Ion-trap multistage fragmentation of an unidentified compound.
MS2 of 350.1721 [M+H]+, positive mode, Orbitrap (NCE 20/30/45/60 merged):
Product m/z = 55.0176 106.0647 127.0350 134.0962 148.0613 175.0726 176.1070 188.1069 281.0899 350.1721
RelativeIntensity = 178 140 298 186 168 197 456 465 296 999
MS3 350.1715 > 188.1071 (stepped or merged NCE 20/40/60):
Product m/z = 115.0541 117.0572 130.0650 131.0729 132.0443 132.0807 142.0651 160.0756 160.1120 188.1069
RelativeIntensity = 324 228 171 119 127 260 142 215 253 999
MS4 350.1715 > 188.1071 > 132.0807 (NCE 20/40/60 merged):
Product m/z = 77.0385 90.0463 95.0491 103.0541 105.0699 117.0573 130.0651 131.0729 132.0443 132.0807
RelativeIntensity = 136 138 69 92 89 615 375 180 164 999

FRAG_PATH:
C18H20N7O+ -(C6H6N6)-> C12H14NO+ -(C3H4O)-> C9H10N+
formula	C18H19N7O
smiles	CCN(C(=O)C1CN(c2cc(-n3cncn3)ncn2)C1)c1ccccc1
